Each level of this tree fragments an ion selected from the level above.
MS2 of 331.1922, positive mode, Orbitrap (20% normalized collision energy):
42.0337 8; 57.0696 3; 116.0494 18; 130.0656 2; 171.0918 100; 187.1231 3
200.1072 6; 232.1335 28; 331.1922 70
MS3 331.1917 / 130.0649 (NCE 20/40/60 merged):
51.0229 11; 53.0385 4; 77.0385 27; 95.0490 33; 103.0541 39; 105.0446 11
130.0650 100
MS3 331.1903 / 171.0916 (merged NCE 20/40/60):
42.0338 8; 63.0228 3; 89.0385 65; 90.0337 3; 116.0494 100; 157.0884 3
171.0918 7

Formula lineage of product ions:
C21H23N4+, minus C12H15N3 gives C9H8N+
C21H23N4+, minus C10H12N2 gives C11H11N2+
What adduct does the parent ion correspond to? [M+H]+. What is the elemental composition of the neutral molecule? C21H22N4. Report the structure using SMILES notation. CC(C)c1nc2ccccc2n1C1CN(Cc2cccc(C#N)c2)C1.
